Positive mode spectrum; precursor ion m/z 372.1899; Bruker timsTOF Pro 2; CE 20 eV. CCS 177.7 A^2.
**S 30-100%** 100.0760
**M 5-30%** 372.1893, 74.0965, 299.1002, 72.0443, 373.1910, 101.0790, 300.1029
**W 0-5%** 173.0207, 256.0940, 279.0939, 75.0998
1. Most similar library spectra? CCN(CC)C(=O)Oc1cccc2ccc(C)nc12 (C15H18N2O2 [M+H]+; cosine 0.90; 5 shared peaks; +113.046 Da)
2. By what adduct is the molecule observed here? [M+H]+
3. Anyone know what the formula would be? C18H24F3N3O2
4. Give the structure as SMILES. CCN(CC)C(=O)NC1CCN(C(=O)c2ccccc2C(F)(F)F)CC1
